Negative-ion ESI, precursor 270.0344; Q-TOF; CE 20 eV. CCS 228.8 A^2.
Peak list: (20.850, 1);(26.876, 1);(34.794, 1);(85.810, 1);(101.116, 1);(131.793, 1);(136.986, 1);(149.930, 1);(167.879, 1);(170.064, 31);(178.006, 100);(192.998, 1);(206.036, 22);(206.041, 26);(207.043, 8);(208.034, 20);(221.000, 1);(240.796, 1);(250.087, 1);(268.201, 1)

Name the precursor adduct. [M-H]-
Based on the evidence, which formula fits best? C12H11ClFNO3
Connectivity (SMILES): c1c(Cl)ccc(F)c1C(=O)N1CCCC1C(=O)O
